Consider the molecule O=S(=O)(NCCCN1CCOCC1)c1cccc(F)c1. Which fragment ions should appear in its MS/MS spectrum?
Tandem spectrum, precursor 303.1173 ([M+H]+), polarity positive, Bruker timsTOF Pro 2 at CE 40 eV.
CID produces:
158.992  100,
95.030  65,
100.076  48,
188.018  36,
303.118  10,
128.108  9,
216.050  7,
102.092  4
